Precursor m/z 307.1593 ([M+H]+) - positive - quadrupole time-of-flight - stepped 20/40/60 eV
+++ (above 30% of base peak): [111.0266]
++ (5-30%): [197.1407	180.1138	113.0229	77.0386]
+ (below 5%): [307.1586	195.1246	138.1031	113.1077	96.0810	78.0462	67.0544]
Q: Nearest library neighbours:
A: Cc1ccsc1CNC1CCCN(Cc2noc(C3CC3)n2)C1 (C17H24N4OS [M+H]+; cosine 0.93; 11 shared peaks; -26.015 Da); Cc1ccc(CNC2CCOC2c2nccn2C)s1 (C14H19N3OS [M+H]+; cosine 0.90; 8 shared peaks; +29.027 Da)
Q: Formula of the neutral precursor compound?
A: C15H22N4OS
Q: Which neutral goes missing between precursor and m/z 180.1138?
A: C6H9NS
Q: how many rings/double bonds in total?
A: 7
Q: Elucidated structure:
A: C1CCC(NCc2ccc(C)s2)CN1Cc1noc(C)n1
